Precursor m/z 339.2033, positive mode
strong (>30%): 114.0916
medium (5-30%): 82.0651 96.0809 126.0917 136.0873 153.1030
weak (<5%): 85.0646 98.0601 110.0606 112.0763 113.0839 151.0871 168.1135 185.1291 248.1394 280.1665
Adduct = [M+H]+
Formula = C16H26N4O4
Fragments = 153.1030 C8H13N2O+, 136.0873 C7H10N3+, 126.0917 C7H12NO+, 114.0916 C6H12NO+, 82.0651 C5H8N+
Smiles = CNC(=O)C1(COC)CCCN1Cc1noc(C2CCOCC2)n1
Instrument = Bruker timsTOF Pro 2
Collision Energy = 40 eV
Ccs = 184.7
